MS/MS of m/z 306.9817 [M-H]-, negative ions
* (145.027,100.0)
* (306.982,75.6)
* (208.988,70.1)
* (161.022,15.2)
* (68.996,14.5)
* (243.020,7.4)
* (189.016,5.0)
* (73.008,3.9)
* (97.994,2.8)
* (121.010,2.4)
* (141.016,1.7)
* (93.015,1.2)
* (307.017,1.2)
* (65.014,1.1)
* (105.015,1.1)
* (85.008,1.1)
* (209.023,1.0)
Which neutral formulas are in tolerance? C8H14Cl2O6S (+0.5 ppm), C10H7F3N2O2S2 (-3.7 ppm), C9H6ClF5O4 (+4.9 ppm); 39 CHNOPSFCl formulas within 5 ppm
Candidate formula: C10H7F3N2O2S2
Interpreted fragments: 145.027 C7H4F3-, 73.008 C6H-, 68.996 CF3-
Key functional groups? sulfonamide; benzene ring; thiazole; trifluoromethyl
Give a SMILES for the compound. O=S(=O)(Nc1nccs1)c1cccc(C(F)(F)F)c1
Instrument: Orbitrap ID-X, MSn scans merged into one pseudo-MS2
Collision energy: merged NCE 20/40/45/60
